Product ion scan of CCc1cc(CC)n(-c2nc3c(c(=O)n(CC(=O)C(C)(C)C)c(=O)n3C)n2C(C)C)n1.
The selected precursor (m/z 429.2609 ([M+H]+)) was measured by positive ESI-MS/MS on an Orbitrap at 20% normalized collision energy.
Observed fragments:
301.1411 15
319.1486 8
369.2037 34
387.2144 100
411.2516 8
429.2611 46
